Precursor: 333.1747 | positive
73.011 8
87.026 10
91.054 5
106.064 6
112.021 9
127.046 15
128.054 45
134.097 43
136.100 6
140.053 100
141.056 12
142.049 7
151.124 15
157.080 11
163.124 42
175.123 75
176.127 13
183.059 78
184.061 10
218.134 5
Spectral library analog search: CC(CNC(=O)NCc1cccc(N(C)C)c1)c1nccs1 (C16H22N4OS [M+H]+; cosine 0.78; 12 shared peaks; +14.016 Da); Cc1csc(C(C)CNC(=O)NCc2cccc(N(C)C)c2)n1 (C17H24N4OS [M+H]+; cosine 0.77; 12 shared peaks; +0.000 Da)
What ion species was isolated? [M+H]+
What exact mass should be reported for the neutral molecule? 332.1671
Q: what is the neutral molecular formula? C17H24N4OS
Composition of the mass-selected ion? C17H25N4OS+
Peak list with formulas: 183.059 C8H11N2OS+, 175.123 C11H15N2+, 163.124 C10H15N2+, 151.124 C9H15N2+, 140.053 C7H10NS+, 134.097 C9H12N+, 128.054 C6H10NS+, 127.046 C6H9NS+
Putative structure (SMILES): s1c(C)cnc1C(C)CNC(=O)NCc1cccc(N(C)C)c1
Which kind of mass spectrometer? Bruker timsTOF Pro 2
Collision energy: 40 eV
CCS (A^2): 179.4
